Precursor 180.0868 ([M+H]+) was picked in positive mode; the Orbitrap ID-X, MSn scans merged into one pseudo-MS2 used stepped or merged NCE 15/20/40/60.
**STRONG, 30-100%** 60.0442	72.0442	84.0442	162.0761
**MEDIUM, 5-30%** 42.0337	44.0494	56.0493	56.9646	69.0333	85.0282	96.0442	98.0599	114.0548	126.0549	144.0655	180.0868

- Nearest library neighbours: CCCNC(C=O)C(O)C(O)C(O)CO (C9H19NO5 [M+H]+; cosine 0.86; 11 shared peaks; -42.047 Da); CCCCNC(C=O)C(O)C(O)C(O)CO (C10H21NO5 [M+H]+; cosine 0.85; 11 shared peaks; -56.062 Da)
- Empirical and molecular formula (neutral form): C6H13NO5
- Major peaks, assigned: 162.0761 C6H12NO4+, 84.0442 C4H6NO+, 72.0442 C3H6NO+, 60.0442 C2H6NO+, 44.0494 C2H6N+
- Compound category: Organic oxygen compounds > Organooxygen compounds > Carbohydrates and carbohydrate conjugates
- NP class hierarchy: Carbohydrates / Aminosugars and aminoglycosides
- Putative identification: (2R,3R,4S,5R)-2-amino-3,4,5,6-tetrahydroxyhexanal
- Proposed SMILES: NC(C=O)C(O)C(O)C(O)CO
